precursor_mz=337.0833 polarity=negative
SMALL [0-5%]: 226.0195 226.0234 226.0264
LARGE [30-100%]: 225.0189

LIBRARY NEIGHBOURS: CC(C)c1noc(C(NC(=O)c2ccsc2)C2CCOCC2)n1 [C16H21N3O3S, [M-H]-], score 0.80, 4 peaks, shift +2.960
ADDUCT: [M-H]-
FORMULA: C16H16F2N2O2S
FRAGMENTS: 225.0189 C11H7F2OS-
RDBE: 9
SMILES: O=C(NC1CCNC1)c1ccc(-c2ccc(OC(F)F)cc2)s1
INSTRUMENT: Bruker timsTOF Pro 2
COLLISION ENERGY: 20/40/60 eV combined
CCS: 185.1
